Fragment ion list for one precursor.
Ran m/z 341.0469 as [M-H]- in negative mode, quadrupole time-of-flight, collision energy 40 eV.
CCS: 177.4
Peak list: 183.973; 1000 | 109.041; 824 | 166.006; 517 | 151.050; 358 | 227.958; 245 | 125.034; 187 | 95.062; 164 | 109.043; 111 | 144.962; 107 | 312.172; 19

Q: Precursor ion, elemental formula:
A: C15H15Cl2N2O3-
Q: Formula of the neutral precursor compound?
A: C15H16Cl2N2O3
Q: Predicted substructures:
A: amide; alcohol; benzene ring; aryl chloride; alkyne
Q: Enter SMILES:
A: C#CC(C)NC(=O)C(NC(=O)c1cc(Cl)ccc1Cl)C(C)O
